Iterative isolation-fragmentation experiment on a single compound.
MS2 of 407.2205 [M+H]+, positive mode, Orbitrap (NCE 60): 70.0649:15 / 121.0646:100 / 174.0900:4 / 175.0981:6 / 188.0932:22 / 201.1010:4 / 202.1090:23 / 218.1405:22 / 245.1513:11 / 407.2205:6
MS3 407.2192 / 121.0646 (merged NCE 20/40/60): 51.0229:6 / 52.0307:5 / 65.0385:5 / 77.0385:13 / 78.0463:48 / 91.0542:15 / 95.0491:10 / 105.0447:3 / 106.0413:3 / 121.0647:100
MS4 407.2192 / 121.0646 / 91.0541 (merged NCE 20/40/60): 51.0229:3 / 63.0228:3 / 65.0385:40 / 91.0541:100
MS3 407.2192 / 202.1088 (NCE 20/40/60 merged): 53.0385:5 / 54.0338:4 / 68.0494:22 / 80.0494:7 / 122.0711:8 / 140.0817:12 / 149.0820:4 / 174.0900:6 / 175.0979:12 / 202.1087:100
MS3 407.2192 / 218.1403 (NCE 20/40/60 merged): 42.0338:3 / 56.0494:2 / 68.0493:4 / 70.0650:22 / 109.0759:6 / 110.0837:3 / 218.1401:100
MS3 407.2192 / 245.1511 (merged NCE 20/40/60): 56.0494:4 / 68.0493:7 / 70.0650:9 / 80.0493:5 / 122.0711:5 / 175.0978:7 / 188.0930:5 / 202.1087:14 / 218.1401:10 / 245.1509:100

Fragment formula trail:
C22H27N6O2+, minus C14H18N6O gives C8H9O+, minus CH2O gives C7H7+
C22H27N6O2+, minus C12H15NO2 gives C10H12N5+
C22H27N6O2+, minus C11H11NO2 gives C11H16N5+
C22H27N6O2+, minus C10H10O2 gives C12H17N6+
FORMULA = C22H26N6O2
SMILES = COc1ccc(CCC(=O)N2CCN(c3cnn4c(C5CC5)nnc4c3)CC2)cc1
NAME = 1-(4-{3-CYCLOPROPYL-[1,2,4]TRIAZOLO[4,3-B]PYRIDAZIN-7-YL}PIPERAZIN-1-YL)-3-(4-METHOXYPHENYL)PROPAN-1-ONE
